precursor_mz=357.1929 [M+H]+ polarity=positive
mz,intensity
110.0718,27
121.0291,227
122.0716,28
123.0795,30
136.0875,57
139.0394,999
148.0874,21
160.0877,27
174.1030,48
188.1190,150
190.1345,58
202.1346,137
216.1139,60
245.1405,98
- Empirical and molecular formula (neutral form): C19H24N4O3
- Which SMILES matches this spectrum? Cc1oc(C(=O)N2CC(c3nc(C4CC4)n[nH]3)C(C3CC3)C2)cc1CO
- Which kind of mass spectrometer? Bruker timsTOF Pro 2
- CE: 40 eV
- CCS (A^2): 190.7
